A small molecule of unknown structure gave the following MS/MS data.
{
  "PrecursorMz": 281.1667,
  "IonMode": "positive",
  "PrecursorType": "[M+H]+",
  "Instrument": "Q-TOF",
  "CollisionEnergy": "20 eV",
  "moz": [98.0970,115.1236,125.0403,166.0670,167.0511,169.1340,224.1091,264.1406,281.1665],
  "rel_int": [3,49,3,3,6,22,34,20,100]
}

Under [M+H]+, neutral M equals 281.1667 - 1.0073 = 280.1594 Da.
13 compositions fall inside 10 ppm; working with C15H21FN2O2 (+2.6 ppm; RDBE 6).
Taking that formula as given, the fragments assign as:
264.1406 C15H19FNO2+, loss of ammonia (H3N)
224.1091 C12H15FNO2+, loss of C3H7N
169.1340 C9H17N2O+, loss of C6H5FO
167.0511 C9H8FO2+, loss of C6H14N2
115.1236 C6H15N2+, loss of C9H7FO2
Give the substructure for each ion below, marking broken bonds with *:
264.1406 *C(C)CN(CC(*)C)C(=O)CCOc1ccc(F)cc1
169.1340 *CCC(=O)N1CC(C)NC(C)C1
167.0511 *C(=O)CCOc1ccc(F)cc1
115.1236 *N1CC(C)NC(C)C1
Everything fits 1-(3,5-dimethylpiperazin-1-yl)-3-(4-fluorophenoxy)propan-1-one, C15H21FN2O2, SMILES CC1CN(C(=O)CCOc2ccc(F)cc2)CC(C)N1.
Be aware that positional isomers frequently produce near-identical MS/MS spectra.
